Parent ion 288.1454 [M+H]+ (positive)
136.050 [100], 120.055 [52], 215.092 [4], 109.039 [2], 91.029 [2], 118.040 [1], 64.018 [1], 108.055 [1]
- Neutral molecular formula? C14H17N5O2
- Major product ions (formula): 215.092 C11H11N4O+, 120.055 C6H6N3+
- Degrees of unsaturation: 9
- Propose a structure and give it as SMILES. CN(C)C(=O)C1CCCN1C(=O)c1nccn2ccnc12
- Instrument: Orbitrap ID-X
- CE: 60% (normalized)
